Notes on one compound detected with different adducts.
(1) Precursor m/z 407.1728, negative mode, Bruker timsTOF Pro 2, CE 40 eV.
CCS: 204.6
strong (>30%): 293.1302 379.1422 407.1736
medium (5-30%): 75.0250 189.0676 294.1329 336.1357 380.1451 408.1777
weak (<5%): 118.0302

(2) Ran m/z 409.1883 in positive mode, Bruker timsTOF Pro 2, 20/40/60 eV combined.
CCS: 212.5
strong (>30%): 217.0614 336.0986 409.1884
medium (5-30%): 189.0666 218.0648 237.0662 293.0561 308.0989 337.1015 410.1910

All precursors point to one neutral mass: 408.1801 from 407.1728 as [M-H]-; 408.1810 from 409.1883 as [M+H]+.
FORMULA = C22H24N4O4
FRAGMENTS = from the [M-H]- precursor, 379.1422 C20H19N4O4-, 189.0676 C10H9N2O2-, 75.0250 C6H3-
SMILES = CCN(CC)C(=O)c1cccc(NC(=O)c2ccc3c(=O)n(CC)c(=O)[nH]c3c2)c1
